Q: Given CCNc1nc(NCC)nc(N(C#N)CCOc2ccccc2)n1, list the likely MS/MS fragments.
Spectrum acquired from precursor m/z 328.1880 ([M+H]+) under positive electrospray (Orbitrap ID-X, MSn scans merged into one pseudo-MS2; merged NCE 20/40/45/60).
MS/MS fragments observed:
peak_list = [(328.1876,100,"C16H22N7O+"),(208.1304,35,"C8H14N7+"),(96.0553,22),(124.0866,17),(234.1461,10,"C10H16N7+"),(68.0241,10),(180.0991,9,"C6H10N7+"),(195.1351,8,"C8H15N6+"),(95.0488,8,"C6H7O+"),(71.0601,8,"C3H7N2+"),(164.0929,7,"C7H10N5+"),(93.0695,6,"C7H9+")]
